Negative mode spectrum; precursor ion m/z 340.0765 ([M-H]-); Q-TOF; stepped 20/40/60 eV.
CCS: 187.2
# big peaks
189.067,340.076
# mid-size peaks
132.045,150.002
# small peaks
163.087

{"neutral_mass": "341.0834", "formula": "C17H15N3O3S", "smiles": "CNC(=O)c1ccc(C)c(NC(=O)c2csc(-c3ccoc3)n2)c1", "name": "2-(furan-3-yl)-N-[2-methyl-5-(methylcarbamoyl)phenyl]-1,3-thiazole-4-carboxamide"}
